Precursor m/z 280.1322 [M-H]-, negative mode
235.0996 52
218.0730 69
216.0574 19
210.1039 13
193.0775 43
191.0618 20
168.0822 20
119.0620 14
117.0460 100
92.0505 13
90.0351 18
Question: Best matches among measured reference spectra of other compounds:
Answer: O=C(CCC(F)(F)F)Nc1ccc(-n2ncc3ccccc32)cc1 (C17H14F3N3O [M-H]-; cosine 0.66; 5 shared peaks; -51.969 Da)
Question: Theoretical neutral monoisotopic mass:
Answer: 281.1389
Question: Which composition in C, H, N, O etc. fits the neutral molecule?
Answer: C14H15N7
Question: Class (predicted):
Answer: Benzene and substituted derivatives / Phenylhydrazines
Question: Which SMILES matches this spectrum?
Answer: N=C(N)c1ccc(N=NNc2ccc(C(=N)N)cc2)cc1
Question: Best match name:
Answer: Diminazene
Question: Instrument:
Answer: Orbitrap ID-X
Question: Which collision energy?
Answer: NCE 60
